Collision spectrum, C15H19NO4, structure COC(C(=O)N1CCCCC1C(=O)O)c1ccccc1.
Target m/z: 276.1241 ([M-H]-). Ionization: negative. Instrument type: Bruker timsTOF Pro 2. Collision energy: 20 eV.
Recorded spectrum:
m/e:
117.035; 119.050; 128.072; 200.107; 217.109; 232.132; 276.124
Intensity:
3; 4; 96; 10; 7; 5; 100
CCS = 166.7
